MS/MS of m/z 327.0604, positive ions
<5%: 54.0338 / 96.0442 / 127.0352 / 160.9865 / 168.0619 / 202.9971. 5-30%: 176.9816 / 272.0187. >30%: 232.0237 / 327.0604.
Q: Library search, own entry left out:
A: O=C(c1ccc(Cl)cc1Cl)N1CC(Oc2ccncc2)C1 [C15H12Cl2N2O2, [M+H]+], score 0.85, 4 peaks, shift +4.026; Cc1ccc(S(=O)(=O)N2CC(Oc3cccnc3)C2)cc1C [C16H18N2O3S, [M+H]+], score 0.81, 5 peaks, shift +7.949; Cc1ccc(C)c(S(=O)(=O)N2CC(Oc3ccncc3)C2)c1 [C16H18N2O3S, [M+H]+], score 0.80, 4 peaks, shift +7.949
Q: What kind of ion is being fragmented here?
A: [M+H]+
Q: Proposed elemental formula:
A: C14H12F2N2O3S
Q: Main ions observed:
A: 232.0237 C9H8F2NO2S+; 176.9816 C6H3F2O2S+; 160.9865 C6H3F2OS+; 54.0338 C3H4N+
Q: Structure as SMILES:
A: O=S(=O)(c1cc(F)cc(F)c1)N1CC(Oc2ccncc2)C1
Q: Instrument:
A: Orbitrap ID-X
Q: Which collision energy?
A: 20% (normalized)
